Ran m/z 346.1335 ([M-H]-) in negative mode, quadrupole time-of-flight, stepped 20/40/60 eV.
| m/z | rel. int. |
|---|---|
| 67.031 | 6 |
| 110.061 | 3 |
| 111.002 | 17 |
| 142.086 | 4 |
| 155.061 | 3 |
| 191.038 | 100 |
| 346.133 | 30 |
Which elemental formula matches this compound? C18H22ClN3O2. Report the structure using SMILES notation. COC1(C(=O)NCC(c2ccc(Cl)cc2)n2ccnc2)CCCC1. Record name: N-[2-(4-chlorophenyl)-2-(1H-imidazol-1-yl)ethyl]-1-methoxycyclopentane-1-carboxamide.
